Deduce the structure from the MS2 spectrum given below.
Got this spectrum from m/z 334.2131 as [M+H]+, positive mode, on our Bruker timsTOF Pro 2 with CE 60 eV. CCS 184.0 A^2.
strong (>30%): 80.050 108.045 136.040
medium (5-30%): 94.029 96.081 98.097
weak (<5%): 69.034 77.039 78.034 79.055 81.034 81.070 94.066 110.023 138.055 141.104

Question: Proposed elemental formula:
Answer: C18H27N3O3
Question: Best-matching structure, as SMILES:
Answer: O=C(NCC1CCCN(C(=O)c2ncoc2C2CC2)C1)C(C)(C)C
Question: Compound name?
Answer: N-{[1-(5-cyclopropyl-1,3-oxazole-4-carbonyl)piperidin-3-yl]methyl}-2,2-dimethylpropanamide
